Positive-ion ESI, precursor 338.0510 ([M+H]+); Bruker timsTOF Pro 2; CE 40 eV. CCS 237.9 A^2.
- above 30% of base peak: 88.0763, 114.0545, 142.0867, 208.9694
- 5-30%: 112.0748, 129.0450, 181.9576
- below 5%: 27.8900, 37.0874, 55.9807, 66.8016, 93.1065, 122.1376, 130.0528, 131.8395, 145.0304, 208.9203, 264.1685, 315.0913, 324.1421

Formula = C14H16BrN3O2
Smiles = Brc1cccc(NCCC(=O)N2CCOCC2)c1C#N
Name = 2-bromo-6-{[3-(morpholin-4-yl)-3-oxopropyl]amino}benzonitrile
